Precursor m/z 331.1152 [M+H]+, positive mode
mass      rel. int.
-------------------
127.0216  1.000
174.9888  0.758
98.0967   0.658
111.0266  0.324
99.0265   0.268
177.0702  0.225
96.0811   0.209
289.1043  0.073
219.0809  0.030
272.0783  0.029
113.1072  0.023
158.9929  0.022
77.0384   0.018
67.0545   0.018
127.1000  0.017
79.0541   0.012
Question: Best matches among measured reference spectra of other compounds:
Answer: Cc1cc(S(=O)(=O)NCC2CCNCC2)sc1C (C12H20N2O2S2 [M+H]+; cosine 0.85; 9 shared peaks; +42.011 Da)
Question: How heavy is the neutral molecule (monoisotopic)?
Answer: 330.1072
Question: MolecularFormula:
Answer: C14H22N2O3S2
Question: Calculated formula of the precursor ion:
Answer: C14H23N2O3S2+
Question: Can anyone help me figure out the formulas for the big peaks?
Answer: 174.9888 C6H7O2S2+, 111.0266 C6H7S+, 99.0265 C5H7S+, 98.0967 C6H12N+, 96.0811 C6H10N+
Question: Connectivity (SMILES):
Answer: Cc1cc(S(=O)(=O)NCC2CCN(C(C)=O)CC2)sc1C
Question: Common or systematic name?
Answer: N-[(1-acetylpiperidin-4-yl)methyl]-4,5-dimethylthiophene-2-sulfonamide
Question: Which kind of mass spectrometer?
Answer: Bruker timsTOF Pro 2
Question: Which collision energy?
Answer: 40 eV
Question: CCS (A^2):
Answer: 175.3
